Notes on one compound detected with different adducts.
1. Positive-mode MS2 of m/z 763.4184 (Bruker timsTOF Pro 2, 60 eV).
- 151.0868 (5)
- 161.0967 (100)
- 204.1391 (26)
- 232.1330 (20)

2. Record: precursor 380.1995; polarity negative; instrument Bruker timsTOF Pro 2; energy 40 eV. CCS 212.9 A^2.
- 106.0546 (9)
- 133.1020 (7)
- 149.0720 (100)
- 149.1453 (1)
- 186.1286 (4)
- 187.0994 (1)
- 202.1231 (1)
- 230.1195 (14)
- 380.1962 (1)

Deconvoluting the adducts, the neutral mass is 381.2056 from 763.4184 as [2M+H]+; 381.2068 from 380.1995 as [M-H]-.
FORMULA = C22H27N3O3
FRAGMENTS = from the [2M+H]+ precursor, 232.1330 C14H18NO2+, 204.1391 C13H18NO+, 161.0967 C11H13O+, 151.0868 C8H11N2O+
NAME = 2-[(4-tert-butylphenyl)formamido]-N-(4-acetamidophenyl)propanamide
SMILES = CC(=O)Nc1ccc(NC(=O)C(C)NC(=O)c2ccc(C(C)(C)C)cc2)cc1
